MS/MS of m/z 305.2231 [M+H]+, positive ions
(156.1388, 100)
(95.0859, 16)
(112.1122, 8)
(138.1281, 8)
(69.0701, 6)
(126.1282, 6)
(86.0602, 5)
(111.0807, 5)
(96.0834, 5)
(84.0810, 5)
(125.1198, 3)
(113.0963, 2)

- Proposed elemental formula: C18H28N2O2
- Note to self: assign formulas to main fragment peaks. 156.1388 C9H18NO+, 112.1122 C7H14N+, 95.0859 C7H11+
- Name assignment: N-(3-ethylphenyl)-2-[3-(hydroxymethyl)-3-propylpyrrolidin-1-yl]acetamide
- Which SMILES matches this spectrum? CCCC1(CO)CCN(CC(=O)Nc2cccc(CC)c2)C1
- Instrument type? Bruker timsTOF Pro 2
- Energy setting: 40 eV
- CCS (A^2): 182.4
